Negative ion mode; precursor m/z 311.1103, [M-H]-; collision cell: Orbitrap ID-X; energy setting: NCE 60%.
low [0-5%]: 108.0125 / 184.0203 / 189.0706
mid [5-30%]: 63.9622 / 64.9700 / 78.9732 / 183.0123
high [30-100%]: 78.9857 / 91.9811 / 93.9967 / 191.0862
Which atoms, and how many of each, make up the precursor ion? C11H23N2O4S2-
Annotated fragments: 191.0862 C7H15N2O2S-; 93.9967 CH4NO2S-; 91.9811 CH2NO2S-; 78.9857 CH3O2S-; 63.9622 O2S-
Which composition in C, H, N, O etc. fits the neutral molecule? C11H24N2O4S2
How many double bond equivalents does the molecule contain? 1
Structure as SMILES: CCCCS(=O)(=O)N1CCCCC1CNS(C)(=O)=O
